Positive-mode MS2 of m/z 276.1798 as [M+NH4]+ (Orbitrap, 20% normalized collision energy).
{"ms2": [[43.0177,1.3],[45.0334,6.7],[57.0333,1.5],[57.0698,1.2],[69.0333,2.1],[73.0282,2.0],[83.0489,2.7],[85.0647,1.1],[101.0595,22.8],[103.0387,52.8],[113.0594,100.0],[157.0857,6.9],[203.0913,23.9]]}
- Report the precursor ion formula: C13H26NO5+
- Fragmentation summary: 203.0913 C9H15O5+, 157.0857 C8H13O3+, 113.0594 C6H9O2+, 103.0387 C4H7O3+, 101.0595 C5H9O2+
- Which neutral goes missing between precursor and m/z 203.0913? C4H11N
- What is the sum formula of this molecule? C13H22O5
- Annotated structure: C#CCOCCOCCOCC(=O)OC(C)(C)C
- Chemical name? PROPARGYL-PEG2-CH2CO2TBU
